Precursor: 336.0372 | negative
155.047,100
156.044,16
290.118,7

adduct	[M-H]-
formula	C12H11ClF3N3O3
fragments	155.047 C6H7N2O3-
smiles	O=C(NC1(C(N)=O)CCOC1)c1ncc(C(F)(F)F)cc1Cl
instrument	Bruker timsTOF Pro 2
collision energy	20 eV
ccs	174.6
